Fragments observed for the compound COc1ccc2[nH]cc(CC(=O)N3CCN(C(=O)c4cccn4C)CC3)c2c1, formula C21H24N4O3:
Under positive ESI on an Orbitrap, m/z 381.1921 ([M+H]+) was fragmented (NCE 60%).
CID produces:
{"mz_values": [53.0386,80.0494,108.0444,117.0573,145.0523,160.0756,188.0708], "intensity_values": [7,11,100,3,12,47,9], "ion": ["C4H5+","C5H6N+","C6H6NO+","C8H7N+","C9H7NO+","C10H10NO+","C11H10NO2+"]}
